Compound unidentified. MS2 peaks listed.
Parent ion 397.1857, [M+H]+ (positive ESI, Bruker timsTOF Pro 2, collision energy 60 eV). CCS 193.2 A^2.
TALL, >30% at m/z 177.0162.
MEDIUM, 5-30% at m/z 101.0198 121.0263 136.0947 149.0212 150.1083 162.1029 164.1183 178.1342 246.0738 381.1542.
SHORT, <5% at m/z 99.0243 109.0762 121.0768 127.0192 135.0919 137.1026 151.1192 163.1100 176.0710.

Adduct [M+H]+ -> M = 397.1857 - 1.0073 = 396.1784 Da
A 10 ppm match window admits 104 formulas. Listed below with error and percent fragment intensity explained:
C14H21FN10O3 +0.5 ppm, 100%
C19H23F3N4O2 +2.8 ppm, 100%
C17H20N10O2 +3.4 ppm, 100%
Fragment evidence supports C19H23F3N4O2 and C17H20N10O2 equally; accepted formula C19H23F3N4O2 at +2.8 ppm with RDBE 9.
Key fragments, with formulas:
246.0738 C11H11F3NO2+, loss of C8H13N3
178.1342 C10H16N3+, loss of C9H8F3NO2
177.0162 C7H4F3O2+, loss of C12H20N4
149.0212 C6H4F3O+, loss of C13H20N4O
121.0263 C5H4F3+, loss of C14H20N4O2
Substructure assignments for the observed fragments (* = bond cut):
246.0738 *CCN(CC*)C(=O)c1cc(C)oc1C(F)(F)F
177.0162 *C(=O)c1cc(C)oc1C(F)(F)F
149.0212 *c1cc(C)oc1C(F)(F)F
Our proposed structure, Cc1cc(N2CCN(C(=O)c3cc(C)oc3C(F)(F)F)CC2)nc(C(C)C)n1, matches the formula C19H23F3N4O2.
